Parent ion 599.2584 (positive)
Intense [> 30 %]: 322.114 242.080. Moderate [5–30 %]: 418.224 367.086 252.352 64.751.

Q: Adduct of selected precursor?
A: [2M+H]+
Q: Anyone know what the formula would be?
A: C16H17N3O3
Q: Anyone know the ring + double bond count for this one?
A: 10
Q: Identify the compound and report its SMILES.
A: CCn1ccc2cc(NC(=O)COc3cc(C)on3)ccc21
Q: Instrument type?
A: Bruker timsTOF Pro 2
Q: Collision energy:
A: 40 eV
Q: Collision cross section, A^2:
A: 226.9
